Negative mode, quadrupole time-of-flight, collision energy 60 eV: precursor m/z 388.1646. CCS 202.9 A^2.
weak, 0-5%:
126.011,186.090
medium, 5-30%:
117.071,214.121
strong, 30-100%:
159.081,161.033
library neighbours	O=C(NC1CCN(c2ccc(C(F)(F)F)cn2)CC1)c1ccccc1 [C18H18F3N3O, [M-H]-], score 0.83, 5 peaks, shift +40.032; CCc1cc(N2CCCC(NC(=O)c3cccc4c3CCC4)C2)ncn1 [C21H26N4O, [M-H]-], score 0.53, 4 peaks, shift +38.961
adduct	[M-H]-
neutral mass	389.1715
candidate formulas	C14H31NO9S (-0.2 ppm), C21H22F3N3O (+1.0 ppm), C13H26F3N5O3S (+2.6 ppm), C15H33ClNO6P (-3.9 ppm), C15H29F2NO6S (+9.0 ppm); 86 CHNOPSFCl formulas within 10 ppm
formula	C21H22F3N3O
groups	amide, benzene ring, pyridine, piperidine, trifluoromethyl
smiles	O=C(NC1CCN(c2ccc(C(F)(F)F)cn2)CC1)c1ccc2c(c1)CCC2
